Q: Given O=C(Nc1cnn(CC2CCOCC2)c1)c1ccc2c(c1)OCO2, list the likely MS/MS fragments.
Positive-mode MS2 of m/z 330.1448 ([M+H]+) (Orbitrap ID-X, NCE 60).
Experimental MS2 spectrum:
MZ	Relative intensity
41.038	0.11
43.018	0.19
57.033	0.16
69.069	0.50
79.054	0.20
81.069	0.35
99.080	0.32
149.023	1.00
